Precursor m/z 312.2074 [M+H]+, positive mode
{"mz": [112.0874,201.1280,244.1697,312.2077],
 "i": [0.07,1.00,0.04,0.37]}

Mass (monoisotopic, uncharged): 311.1998. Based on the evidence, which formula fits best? C19H25N3O. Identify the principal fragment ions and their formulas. 244.1697 C16H22NO+, 201.1280 C14H17O+, 112.0874 C5H10N3+. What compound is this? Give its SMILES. c1cn(CCNC2CCCOc3cc4c(cc32)CCCC4)cn1. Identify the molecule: N-[2-(1H-imidazol-1-yl)ethyl]-2H,3H,4H,5H,7H,8H,9H,10H-naphtho[2,3-b]oxepin-5-amine. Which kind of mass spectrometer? Bruker timsTOF Pro 2. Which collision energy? 20 eV. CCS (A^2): 176.8.
